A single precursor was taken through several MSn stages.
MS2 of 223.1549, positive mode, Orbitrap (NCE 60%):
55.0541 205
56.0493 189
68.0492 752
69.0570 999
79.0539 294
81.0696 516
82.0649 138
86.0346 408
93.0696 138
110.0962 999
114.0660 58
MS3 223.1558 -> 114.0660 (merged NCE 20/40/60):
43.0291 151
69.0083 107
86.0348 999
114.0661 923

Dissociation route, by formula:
C11H19N4O+ -(C7H11N)-> C4H8N3O+
Adduct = [M+H]+
Formula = C11H18N4O
Smiles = CCn1c(C2NCCC2C2CC2)n[nH]c1=O
